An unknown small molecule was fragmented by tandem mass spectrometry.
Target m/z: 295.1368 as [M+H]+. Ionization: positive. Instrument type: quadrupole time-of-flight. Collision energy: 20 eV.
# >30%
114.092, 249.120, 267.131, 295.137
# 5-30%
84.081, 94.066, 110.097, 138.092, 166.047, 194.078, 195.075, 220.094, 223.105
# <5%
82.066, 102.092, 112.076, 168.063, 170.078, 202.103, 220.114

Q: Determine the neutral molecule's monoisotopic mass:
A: 294.1292
Q: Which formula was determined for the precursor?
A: C14H17F2N4O+
Q: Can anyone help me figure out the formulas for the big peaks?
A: 114.092 C6H12NO+; 112.076 C6H10NO+; 84.081 C5H10N+
Q: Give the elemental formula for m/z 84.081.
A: C5H10N+
Q: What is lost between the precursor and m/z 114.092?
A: C8H5F2N3
Q: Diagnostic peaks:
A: 84.081 = tetrahydropyridinium (piperidine type)
Q: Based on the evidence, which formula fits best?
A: C14H16F2N4O
Q: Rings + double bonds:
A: 8
Q: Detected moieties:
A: alcohol; tertiary amine; benzene ring; piperidine; aryl fluoride
Q: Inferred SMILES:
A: Fc1cccc(F)c1-n1cc(CN2CCC(O)CC2)nn1
